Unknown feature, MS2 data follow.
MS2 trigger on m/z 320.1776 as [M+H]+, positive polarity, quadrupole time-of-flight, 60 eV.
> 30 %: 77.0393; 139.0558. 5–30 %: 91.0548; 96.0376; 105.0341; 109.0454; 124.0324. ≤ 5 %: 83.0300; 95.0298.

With [M+H]+ as the ion type, we get M = 320.1776 - 1.0073 = 319.1703.
23 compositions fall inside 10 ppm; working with C17H22FN3O2 (+2.3 ppm; RDBE 8).
The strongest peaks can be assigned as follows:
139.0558 C8H8FO+, loss of C9H15N3O
109.0454 C7H6F+, loss of C10H17N3O2; fluorobenzyl
96.0376 C6H5F+, loss of C11H18N3O2
95.0298 C6H4F+, loss of C11H19N3O2
91.0548 C7H7+, loss of C10H16FN3O2; benzyl/tropylium
Bond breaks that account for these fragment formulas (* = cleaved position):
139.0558 *Cc1ccc(OC)c(F)c1
109.0454 *Cc1ccc(*)c(F)c1
96.0376 *c1ccc(*)c(F)c1
95.0298 *c1ccc(*)c(F)c1
Match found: C17H22FN3O2 / COc1ccc(CN2CCOCC2c2c(C)n[nH]c2C)cc1F
